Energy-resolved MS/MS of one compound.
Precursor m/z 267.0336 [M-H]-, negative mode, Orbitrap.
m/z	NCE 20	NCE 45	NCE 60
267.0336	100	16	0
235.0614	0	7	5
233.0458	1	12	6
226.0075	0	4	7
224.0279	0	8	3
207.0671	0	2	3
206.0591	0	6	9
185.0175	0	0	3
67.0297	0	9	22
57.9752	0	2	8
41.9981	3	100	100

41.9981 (CNO-) becomes the base peak at high energy, while 267.0336 (C13H7N4OS-) holds that role at low energy.
{"formula": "C13H8N4OS", "class": "Organoheterocyclic compounds > Benzothiazoles", "smiles": "O=C1Nc2ccc3ncsc3c2C1=Cc1cnc[nH]1"}
